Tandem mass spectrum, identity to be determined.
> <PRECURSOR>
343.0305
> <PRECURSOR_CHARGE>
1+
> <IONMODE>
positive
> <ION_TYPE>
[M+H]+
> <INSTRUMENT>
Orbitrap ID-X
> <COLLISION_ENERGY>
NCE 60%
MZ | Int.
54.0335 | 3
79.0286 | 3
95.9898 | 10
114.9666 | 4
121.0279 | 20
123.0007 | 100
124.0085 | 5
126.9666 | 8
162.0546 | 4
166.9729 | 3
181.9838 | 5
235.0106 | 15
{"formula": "C15H10N4O2S2", "smiles": "c1csc(-c2nn3c(C4COc5ccccc5O4)nnc3s2)c1"}
